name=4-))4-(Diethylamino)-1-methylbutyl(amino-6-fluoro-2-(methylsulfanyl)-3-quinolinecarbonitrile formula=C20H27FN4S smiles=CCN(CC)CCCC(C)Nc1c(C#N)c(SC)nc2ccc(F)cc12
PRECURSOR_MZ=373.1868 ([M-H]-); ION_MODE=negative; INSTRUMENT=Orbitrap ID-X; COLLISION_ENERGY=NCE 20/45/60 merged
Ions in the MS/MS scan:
SHORT (<5%):
57.9754,229.0122,230.0189,258.0494,329.1228
MEDIUM (5-30%):
184.0312,186.0468,217.0236,232.0339,343.1385
TALL (>30%):
244.0341,373.1851
